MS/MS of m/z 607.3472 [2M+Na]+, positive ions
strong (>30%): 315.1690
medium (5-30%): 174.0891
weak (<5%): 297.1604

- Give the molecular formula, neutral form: C16H24N2O3
- Compound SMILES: CC(NC(=O)NC(CO)Cc1ccccc1)C1CCCO1
- Instrument: Bruker timsTOF Pro 2
- CE: 60 eV
- Collision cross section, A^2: 244.7
